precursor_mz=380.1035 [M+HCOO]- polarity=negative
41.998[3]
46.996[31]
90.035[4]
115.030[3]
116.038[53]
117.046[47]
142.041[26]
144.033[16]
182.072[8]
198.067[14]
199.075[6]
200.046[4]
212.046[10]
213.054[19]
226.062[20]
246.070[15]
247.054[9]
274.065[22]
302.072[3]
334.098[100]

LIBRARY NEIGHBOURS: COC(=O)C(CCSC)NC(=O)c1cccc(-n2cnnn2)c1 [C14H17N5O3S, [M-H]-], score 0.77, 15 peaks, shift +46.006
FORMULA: C14H17N5O3S
FRAGMENTS: 334.098 C14H16N5O3S-; 302.072 C13H12N5O2S-; 90.035 C6H4N-; 46.996 CH3S-; 41.998 CNO-
GROUPS: ester, amide, methoxy, thioether, benzene ring
SMILES: c1cc(C(=O)NC(CCSC)C(=O)OC)ccc1-n1cnnn1
INSTRUMENT: Orbitrap ID-X, MSn scans merged into one pseudo-MS2
COLLISION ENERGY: NCE 15/20/40/60 merged
